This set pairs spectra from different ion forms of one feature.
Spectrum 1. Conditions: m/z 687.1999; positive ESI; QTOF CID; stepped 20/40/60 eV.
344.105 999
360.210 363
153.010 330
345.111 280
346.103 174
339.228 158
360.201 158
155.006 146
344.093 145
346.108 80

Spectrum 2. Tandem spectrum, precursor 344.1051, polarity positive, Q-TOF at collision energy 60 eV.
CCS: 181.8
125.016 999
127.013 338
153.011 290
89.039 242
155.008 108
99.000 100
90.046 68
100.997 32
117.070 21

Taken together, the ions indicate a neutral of 343.0963 from 687.1999 as [2M+H]+, 343.0978 from 344.1051 as [M+H]+.
Question: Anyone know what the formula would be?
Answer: C19H18ClNO3
Question: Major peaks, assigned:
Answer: from the [2M+H]+ precursor, 344.105 C19H19ClNO3+; 153.010 C8H6ClO+
Question: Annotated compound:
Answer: 1-(3-chloro-4-methylbenzoyl)-3-phenylpyrrolidine-3-carboxylic acid
Question: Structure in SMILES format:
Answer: Cc1ccc(C(=O)N2CCC(C(=O)O)(c3ccccc3)C2)cc1Cl
